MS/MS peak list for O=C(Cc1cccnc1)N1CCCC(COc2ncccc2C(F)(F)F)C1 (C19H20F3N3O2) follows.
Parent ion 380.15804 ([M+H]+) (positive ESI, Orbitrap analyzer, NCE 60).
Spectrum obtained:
S (30-100%): 98.09613 [C6H12N+] 120.04417 [C7H6NO+]. M (5-30%): 44.04932 [C2H6N+] 92.04919 [C6H6N+].
